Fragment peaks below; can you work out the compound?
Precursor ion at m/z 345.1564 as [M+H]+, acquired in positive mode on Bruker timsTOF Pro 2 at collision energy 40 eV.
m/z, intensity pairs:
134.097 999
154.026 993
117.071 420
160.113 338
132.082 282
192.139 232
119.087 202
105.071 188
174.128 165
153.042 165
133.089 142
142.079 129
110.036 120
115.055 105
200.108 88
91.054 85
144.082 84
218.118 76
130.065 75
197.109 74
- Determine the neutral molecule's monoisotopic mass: 344.1485
- Formula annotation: C17H20N4O4
- So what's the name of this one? 5-methyl-4-(5-methyl-4-nitro-1H-pyrazole-3-carbonyl)-2-(2-methylphenyl)morpholine
- SMILES: Cc1ccccc1C1CN(C(=O)c2n[nH]c(C)c2[N+](=O)[O-])C(C)CO1
